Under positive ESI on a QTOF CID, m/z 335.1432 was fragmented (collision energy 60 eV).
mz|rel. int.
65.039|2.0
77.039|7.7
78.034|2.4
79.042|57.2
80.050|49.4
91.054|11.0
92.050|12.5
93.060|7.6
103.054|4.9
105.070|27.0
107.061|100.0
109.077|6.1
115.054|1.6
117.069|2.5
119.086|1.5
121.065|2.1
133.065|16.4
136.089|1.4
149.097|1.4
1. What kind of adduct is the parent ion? [M+H]+
2. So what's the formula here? C17H22N2O3S
3. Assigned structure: COc1cc(C)c(C(C)C)cc1S(=O)(=O)NCc1cccnc1
4. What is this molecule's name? 2-methoxy-4-methyl-5-(propan-2-yl)-N-[(pyridin-3-yl)methyl]benzene-1-sulfonamide
